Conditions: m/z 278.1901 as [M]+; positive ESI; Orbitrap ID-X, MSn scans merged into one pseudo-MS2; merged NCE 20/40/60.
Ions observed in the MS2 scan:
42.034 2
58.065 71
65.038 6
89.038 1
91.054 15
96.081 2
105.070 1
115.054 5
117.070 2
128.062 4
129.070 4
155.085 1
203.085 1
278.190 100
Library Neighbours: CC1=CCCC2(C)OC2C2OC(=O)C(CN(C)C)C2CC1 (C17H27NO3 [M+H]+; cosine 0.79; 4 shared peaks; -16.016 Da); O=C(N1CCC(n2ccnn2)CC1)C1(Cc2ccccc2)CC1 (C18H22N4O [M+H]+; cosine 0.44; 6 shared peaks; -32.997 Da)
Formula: C20H24N+
Fragments: 129.070 C10H9+; 128.062 C10H8+; 115.054 C9H7+; 65.038 C5H5+; 58.065 C3H8N+
Class: Benzene and substituted derivatives / Diphenylmethanes
Smiles: C[N+]1(C)CCC(=C(c2ccccc2)c2ccccc2)CC1
Name: Diphemanil
